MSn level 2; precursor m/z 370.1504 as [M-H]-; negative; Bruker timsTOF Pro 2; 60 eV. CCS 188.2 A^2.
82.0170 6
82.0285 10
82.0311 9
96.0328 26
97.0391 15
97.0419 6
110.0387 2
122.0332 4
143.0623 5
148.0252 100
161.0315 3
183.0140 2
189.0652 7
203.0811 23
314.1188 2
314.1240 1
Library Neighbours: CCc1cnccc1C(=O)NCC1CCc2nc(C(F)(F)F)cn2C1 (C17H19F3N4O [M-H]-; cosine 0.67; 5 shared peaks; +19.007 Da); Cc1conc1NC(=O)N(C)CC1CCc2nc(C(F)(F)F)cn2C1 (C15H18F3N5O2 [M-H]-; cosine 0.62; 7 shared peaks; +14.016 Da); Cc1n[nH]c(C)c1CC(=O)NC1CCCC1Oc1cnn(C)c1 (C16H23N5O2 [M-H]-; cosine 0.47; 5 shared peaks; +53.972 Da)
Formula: C16H20F3N5O2
Fragments: 203.0811 C9H10F3N2-, 189.0652 C8H8F3N2-, 161.0315 C6H4F3N2-, 97.0391 C4H5N2O-, 82.0285 C4H4NO-
Smiles: o1nc(NC(=O)CN(C)CC2CCc3nc(C(F)(F)F)cn3C2)cc1C
